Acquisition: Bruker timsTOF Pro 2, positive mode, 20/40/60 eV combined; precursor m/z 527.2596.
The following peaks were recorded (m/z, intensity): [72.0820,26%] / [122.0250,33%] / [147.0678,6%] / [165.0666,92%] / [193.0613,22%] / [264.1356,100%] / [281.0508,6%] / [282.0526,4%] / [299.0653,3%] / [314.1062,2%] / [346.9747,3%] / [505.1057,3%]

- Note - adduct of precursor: [2M+H]+
- Neutral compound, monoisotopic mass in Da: 263.1270
- So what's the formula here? C13H17N3O3
- Key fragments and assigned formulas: 264.1356 C13H18N3O3+, 193.0613 C9H9N2O3+, 165.0666 C8H9N2O2+, 122.0250 C6H4NO2+, 72.0820 C4H10N+
- Candidate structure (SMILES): CC(NC(=O)c1cncc(O)c1)C(=O)N1CCCC1
- Record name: 5-hydroxy-N-[(2S)-1-oxo-1-(pyrrolidin-1-yl)propan-2-yl]pyridine-3-carboxamide
